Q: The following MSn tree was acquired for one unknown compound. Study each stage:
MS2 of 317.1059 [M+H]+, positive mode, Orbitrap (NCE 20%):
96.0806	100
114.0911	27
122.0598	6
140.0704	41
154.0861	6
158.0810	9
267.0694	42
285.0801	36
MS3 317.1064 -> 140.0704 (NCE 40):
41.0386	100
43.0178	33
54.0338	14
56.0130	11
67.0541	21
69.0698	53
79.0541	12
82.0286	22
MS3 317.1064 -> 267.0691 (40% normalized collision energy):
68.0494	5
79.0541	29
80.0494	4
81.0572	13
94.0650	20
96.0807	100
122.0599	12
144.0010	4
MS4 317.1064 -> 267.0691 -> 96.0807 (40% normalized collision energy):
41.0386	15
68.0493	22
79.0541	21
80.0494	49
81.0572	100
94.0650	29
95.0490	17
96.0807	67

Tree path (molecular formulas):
C14H19ClFN2O3+ -(C7H9ClFNO)-> C7H10NO2+
C14H19ClFN2O3+ -(CH6O2)-> C13H13ClFN2O+ -(C7H3ClFNO)-> C6H10N+
FORMULA	C14H18ClFN2O3
SMILES	COC1(CO)CCN(C(=O)Nc2cccc(F)c2Cl)CC1
